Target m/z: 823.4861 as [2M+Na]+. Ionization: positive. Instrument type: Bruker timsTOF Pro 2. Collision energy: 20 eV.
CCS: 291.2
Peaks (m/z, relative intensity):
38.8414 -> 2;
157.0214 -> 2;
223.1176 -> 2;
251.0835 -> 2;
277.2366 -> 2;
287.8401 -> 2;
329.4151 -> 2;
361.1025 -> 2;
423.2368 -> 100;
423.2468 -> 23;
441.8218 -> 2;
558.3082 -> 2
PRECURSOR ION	C44H64N8NaO6+
FRAGMENTS	423.2368 C22H32N4NaO3+
FORMULA	C22H32N4O3
RDBE	9
SMILES	CC(=O)NC(Cc1c[nH]c2ccccc12)C(=O)NCC1CN(CC(C)C)CCO1
